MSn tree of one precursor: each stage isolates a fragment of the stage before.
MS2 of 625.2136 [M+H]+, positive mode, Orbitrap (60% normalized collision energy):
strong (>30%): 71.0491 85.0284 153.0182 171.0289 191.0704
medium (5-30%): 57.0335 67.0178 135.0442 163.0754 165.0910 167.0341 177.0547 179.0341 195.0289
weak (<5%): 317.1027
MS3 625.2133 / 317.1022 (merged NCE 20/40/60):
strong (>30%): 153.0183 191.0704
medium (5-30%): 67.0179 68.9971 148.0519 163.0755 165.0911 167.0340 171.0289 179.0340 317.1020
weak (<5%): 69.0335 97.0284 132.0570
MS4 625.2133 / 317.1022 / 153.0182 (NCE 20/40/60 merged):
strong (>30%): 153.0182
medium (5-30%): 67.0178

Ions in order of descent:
C29H37O15+, minus C12H20O9 gives C17H17O6+, minus C10H12O2 gives C7H5O4+
formula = C29H36O15
class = Flavonoid glycosides
smiles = COc1ccc(C=CC(=O)c2c(O)cc(OC3OC(COC4OC(C)C(O)C(O)C4O)C(O)C(O)C3O)cc2OC)cc1O
name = Hesperidin methylchalcone
